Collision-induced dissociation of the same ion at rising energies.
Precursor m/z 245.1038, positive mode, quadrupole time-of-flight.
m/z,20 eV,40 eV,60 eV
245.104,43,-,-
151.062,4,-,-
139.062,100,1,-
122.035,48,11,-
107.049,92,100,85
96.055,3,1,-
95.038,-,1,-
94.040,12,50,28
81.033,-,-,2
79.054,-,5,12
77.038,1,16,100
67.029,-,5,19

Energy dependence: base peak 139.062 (C5H7N4O+) at low CE -> 77.038 (C6H5+) at high CE.
Question: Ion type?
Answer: [M+H]+
Question: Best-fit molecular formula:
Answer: C12H12N4O2
Question: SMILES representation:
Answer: O=C(NCc1ccc(O)cc1)c1nccnc1N
